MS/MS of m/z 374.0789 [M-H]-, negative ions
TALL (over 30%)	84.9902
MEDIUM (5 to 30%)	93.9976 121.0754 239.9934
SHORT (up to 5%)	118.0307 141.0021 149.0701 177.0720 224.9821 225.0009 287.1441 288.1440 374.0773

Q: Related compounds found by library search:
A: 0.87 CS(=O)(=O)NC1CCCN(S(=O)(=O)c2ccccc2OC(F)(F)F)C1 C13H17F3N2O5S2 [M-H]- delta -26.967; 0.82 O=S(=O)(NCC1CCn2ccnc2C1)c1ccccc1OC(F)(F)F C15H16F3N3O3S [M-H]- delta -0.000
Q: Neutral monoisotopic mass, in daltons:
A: 375.0864
Q: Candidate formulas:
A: C15H16F3N3O3S (-0.7 ppm), C10H23Cl2N7S2 (+7.6 ppm), C12H20ClF2N3O4S (+8.2 ppm), C24H13N3S (+8.4 ppm), C13H20ClF2NO7 (-9.2 ppm); 139 CHNOPSFCl formulas within 10 ppm
Q: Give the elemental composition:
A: C15H16F3N3O3S
Q: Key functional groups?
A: sulfonamide; benzene ring; imidazole; trifluoromethyl
Q: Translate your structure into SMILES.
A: c1cn2c(n1)CCC(CNS(=O)(=O)c1ccccc1OC(F)(F)F)C2
Q: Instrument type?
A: Bruker timsTOF Pro 2
Q: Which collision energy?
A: 40 eV
Q: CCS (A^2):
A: 191.1
